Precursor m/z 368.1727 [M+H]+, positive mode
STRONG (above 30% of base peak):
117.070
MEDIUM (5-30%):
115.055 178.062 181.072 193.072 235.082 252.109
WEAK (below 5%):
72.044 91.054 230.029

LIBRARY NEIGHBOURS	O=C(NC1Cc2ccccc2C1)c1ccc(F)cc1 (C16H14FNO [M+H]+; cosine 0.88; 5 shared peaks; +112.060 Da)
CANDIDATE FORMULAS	C13H26ClF4N3O2 (+1.2 ppm), C19H21N5O3 (+2.7 ppm), C19H21F4N3 (-4.7 ppm); 55 CHNOPSFCl formulas within 10 ppm
FORMULA	C19H21N5O3
RDBE	12
SMILES	Cn1c(=O)c2c(ncn2CCC(=O)NC2CCc3ccccc32)n(C)c1=O
NAME	N-(2,3-dihydro-1H-inden-1-yl)-3-(1,3-dimethyl-2,6-dioxo-2,3,6,7-tetrahydro-1H-purin-7-yl)propanamide
INSTRUMENT	Bruker timsTOF Pro 2
COLLISION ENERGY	40 eV
CCS	187.0
